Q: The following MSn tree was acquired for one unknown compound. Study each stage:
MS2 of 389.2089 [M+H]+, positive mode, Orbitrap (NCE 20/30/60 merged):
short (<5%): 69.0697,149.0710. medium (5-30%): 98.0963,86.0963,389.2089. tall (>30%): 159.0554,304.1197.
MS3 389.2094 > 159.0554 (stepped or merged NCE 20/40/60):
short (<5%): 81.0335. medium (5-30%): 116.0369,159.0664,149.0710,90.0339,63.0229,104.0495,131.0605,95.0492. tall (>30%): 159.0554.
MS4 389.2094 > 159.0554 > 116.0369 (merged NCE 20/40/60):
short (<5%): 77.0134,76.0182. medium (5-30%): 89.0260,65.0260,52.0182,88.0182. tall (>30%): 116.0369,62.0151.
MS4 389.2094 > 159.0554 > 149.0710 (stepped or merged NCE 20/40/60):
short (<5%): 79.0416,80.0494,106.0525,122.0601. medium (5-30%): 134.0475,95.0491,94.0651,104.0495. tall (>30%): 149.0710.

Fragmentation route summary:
C22H25N6O+ -(C13H18N4)-> C9H7N2O+ -(C2H3O)-> C7H4N2+
{"formula": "C22H24N6O", "smiles": "CC1CCCN1Cc1nc2ccc(NC(=O)c3ccc4c(cnn4C)c3)cc2[nH]1"}
